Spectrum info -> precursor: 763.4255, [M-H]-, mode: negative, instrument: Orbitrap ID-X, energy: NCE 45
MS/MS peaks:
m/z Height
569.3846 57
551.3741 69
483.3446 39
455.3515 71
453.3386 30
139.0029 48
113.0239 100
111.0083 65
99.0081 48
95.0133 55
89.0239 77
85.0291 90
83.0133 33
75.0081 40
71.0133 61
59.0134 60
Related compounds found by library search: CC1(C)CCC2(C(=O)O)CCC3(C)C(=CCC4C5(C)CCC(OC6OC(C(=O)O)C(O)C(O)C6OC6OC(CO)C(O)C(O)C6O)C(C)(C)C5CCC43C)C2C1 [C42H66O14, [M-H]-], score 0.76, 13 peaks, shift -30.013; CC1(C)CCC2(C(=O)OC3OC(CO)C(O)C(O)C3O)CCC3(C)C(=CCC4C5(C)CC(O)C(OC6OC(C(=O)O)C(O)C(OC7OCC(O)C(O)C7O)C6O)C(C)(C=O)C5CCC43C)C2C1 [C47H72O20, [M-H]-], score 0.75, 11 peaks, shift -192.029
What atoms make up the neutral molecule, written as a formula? C41H64O13
Main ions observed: 551.3741 C35H51O5-, 455.3515 C30H47O3-, 113.0239 C5H5O3-, 111.0083 C5H3O3-, 89.0239 C3H5O3-, 85.0291 C4H5O2-, 71.0133 C3H3O2-, 59.0134 C2H3O2-
State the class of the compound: Terpene glycosides
Where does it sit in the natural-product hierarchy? Terpenoids; Triterpenoids; Oleanane triterpenoids
Structure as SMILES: C1CC2(C(=O)O)CCC(C)(C)CC2C2=CCC3C4(C)CCC(OC5OC(C(=O)O)C(O)C(OC6OCC(O)C(O)C6O)C5O)C(C)(C)C4CCC3(C)C12C
Which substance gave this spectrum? Momordin Ic
